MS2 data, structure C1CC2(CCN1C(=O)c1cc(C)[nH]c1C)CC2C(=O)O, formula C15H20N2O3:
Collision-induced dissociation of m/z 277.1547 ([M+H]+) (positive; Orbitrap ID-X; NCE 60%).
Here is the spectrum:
strong (>30%): 122.060 [C7H8NO+]
medium (5-30%): 53.038 [C4H5+] 67.054 [C5H7+] 77.038 [C6H5+] 79.054 [C6H7+] 81.069 [C6H9+] 91.054 [C7H7+] 93.070 [C7H9+] 94.065 [C6H8N+] 95.049 [C6H7O+] 136.075 [C8H10NO+]
weak (<5%): 55.054 [C4H7+] 103.054 [C8H7+] 105.044 [C6H5N2+] 108.080 [C7H10N+] 121.064 [C8H9O+]
